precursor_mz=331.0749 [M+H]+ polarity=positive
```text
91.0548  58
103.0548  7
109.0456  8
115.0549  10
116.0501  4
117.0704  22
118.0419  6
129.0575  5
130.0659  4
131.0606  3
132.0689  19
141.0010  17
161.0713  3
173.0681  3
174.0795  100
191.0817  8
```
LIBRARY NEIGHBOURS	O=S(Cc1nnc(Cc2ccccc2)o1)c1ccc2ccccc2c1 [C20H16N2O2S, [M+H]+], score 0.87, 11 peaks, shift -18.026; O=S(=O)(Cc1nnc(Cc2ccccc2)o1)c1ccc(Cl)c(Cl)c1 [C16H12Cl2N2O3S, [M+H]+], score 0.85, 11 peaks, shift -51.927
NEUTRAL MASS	330.0674
CANDIDATE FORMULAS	C16H14N2O4S (+0.6 ppm), C8H15F5N2O4S (+1.1 ppm), C11H15ClN6O2S (+3.2 ppm), C12H14N2O9 (-7.0 ppm); 94 CHNOPSFCl formulas within 10 ppm
FORMULA	C16H14N2O4S
PRECURSOR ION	C16H15N2O4S+
FRAGMENTS	174.0795 C10H10N2O+; 141.0010 C6H5O2S+; 132.0689 C8H8N2+; 91.0548 C7H7+
DIAGNOSTIC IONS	91.0548 = benzyl/tropylium
SMILES	o1c(Cc2ccccc2)nnc1CS(=O)(=O)c1ccc(O)cc1
INSTRUMENT	Bruker timsTOF Pro 2
COLLISION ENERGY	40 eV
CCS	178.7
